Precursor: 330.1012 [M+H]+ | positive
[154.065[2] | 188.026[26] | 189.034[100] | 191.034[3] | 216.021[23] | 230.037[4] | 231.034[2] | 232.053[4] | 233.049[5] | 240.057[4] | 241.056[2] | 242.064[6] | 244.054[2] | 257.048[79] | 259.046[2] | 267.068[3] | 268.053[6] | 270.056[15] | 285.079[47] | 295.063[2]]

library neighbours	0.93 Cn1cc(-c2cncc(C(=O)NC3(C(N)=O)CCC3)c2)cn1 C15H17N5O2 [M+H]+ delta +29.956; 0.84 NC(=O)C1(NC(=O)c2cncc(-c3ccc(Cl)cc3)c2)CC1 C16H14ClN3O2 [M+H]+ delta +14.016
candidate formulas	C17H16ClN3O2 (+2.5 ppm), C15H12F5N3 (-3.7 ppm), C10H19NO11 (-5.7 ppm), C18H11N5O2 (+8.0 ppm); 62 CHNOPSFCl formulas within 10 ppm
formula	C17H16ClN3O2
groups	amide; benzene ring; pyridine; aryl chloride
smiles	NC(=O)C1(NC(=O)c2cncc(-c3ccc(Cl)cc3)c2)CCC1
name	N-(1-carbamoylcyclobutyl)-5-(4-chlorophenyl)pyridine-3-carboxamide
instrument	Bruker timsTOF Pro 2
collision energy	40 eV
ccs	186.1
